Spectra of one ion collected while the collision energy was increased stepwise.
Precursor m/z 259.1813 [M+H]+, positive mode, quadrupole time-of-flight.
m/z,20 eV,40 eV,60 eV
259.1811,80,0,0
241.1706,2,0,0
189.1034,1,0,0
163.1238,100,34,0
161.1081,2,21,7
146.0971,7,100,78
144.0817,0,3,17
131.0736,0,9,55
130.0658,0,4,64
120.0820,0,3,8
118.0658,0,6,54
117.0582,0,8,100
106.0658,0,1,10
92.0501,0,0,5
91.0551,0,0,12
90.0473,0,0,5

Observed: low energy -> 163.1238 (C10H15N2+) base peak; high energy -> 117.0582 (C8H7N+) base peak.
fragments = 163.1238 C10H15N2+, 161.1081 C10H13N2+, 146.0971 C10H12N+, 144.0817 C10H10N+, 131.0736 C9H9N+, 130.0658 C9H8N+, 118.0658 C8H8N+, 117.0582 C8H7N+
formula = C16H22N2O
smiles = O=C(CC1CCC1)N1CCC(c2ccccn2)CC1
